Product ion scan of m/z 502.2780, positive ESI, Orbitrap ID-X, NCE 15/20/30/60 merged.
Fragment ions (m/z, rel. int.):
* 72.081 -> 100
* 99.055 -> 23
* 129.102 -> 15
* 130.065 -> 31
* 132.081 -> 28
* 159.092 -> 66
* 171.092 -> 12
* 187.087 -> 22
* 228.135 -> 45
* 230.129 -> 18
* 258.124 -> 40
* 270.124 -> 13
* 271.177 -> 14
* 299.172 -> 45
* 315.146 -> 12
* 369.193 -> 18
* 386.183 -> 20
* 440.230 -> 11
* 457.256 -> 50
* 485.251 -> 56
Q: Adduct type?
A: [M+NH4]+
Q: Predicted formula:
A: C24H32N6O5
Q: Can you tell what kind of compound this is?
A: Amino acids, peptides, and analogues
Q: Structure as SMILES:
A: CC1NC(=O)CNC(=O)C(C(C)C)NC(=O)C(C)NC(=O)C(Cc2c[nH]c3ccccc23)NC1=O
